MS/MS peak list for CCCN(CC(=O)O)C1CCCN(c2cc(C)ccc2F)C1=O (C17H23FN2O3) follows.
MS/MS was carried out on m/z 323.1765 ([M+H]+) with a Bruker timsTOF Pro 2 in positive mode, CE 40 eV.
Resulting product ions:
m/z 82.0658 intensité 18; m/z 112.1127 intensité 24; m/z 128.0713 intensité 15; m/z 136.0563 intensité 9; m/z 170.1185 intensité 44; m/z 176.0878 intensité 33; m/z 178.1032 intensité 100; m/z 191.1107 intensité 7; m/z 207.1295 intensité 5; m/z 247.1605 intensité 5; m/z 249.1767 intensité 7; m/z 277.1719 intensité 6
Collision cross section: 176.7
